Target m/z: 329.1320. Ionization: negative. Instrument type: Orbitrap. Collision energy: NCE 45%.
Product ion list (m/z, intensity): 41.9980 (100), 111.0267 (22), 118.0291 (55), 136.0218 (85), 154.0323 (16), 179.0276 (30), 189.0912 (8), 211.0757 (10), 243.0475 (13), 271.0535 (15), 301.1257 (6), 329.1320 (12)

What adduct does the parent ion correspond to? [M-H]-. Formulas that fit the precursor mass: C15H20F2N2O4 (+0.5 ppm), C13H22F4N2OS (+1.1 ppm), C18H22N2O2S (-2.8 ppm), C9H21F2N6O3P (+3.6 ppm); 30 CHNOPSFCl formulas within 5 ppm. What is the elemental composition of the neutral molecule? C18H22N2O2S. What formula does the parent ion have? C18H21N2O2S-. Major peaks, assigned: 136.0218 C7H6NS-; 118.0291 C7H4NO-; 41.9980 CNO-. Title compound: N'-(3-butoxybenzylidene)-4,5-dimethyl-3-thiophenecarbohydrazide. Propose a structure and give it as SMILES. O=C(NN=Cc1cccc(OCCCC)c1)c1csc(C)c1C.
